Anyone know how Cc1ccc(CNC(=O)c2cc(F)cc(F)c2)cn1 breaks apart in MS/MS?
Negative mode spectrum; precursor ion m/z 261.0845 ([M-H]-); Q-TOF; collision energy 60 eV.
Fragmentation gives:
73.0088 (883, C6H-), 93.0153 (999), 113.0212 (180, C6H3F2-)
Ion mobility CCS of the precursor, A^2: 159.7
